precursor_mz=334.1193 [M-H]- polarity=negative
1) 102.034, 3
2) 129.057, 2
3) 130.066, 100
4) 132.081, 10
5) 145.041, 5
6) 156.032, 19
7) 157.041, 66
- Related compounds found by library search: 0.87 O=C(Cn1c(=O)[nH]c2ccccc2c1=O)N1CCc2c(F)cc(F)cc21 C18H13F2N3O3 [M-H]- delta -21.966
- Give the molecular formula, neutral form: C19H17N3O3
- Which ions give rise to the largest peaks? 157.041 C9H5N2O-, 156.032 C9H4N2O-, 145.041 C8H5N2O-, 132.081 C9H10N-, 130.066 C9H8N-
- Please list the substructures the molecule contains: amide, benzene ring, pyrimidine
- Elucidated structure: N1(C(=O)Cn2c(=O)[nH]c3ccccc3c2=O)CCc2c(C)cccc21
- Proper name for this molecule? 3-[2-(4-methyl-2,3-dihydro-1H-indol-1-yl)-2-oxoethyl]-1,2,3,4-tetrahydroquinazoline-2,4-dione
- Instrument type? Bruker timsTOF Pro 2
- Collision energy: 60 eV
- Collision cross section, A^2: 191.1
